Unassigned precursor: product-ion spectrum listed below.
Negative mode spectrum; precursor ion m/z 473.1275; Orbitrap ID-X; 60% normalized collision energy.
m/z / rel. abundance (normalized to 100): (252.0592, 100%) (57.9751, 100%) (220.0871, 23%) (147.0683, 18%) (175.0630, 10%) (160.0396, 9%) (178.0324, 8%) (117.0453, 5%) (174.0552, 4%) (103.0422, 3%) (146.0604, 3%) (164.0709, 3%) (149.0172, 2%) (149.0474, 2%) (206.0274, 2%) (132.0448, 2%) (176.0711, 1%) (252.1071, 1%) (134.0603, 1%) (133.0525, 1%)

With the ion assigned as [M+HCOO]-, the free molecule has mass 473.1275 - 44.9982 = 428.1293.
121 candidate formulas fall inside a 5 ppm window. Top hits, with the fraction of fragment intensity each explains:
C19H20F4N4OS -0.2 ppm, 100%
C17H17FN10OS +0.3 ppm, 100%
C19H21ClN8S -1.3 ppm, 100%
C24H20N4O2S -3.3 ppm, 100%
On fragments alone C24H20N4O2S and C19H21ClN8S are a draw. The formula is C24H20N4O2S (-3.3 ppm, RDBE 17).
Interpretation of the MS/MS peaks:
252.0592 C14H10N3S-, loss of C11H11NO4
220.0871 C14H10N3-, loss of C11H11NO4S
178.0324 C9H8NOS-, loss of C16H13N3O3
146.0604 C9H8NO-, loss of C16H13N3O3S
103.0422 C7H5N-, loss of C18H16N3O4S
Observed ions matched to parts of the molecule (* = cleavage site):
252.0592 *Sc1nnc(-c2ccccc2)n1-c1ccccc1
220.0871 *c1nnc(-c2ccccc2)n1-c1ccccc1
The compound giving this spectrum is N-(4-{[(4,5-diphenyl-4H-1,2,4-triazol-3-yl)sulfanyl]acetyl}phenyl)acetamide, C24H20N4O2S, SMILES CC(=O)Nc1ccc(C(=O)CSc2nnc(-c3ccccc3)n2-c2ccccc2)cc1.
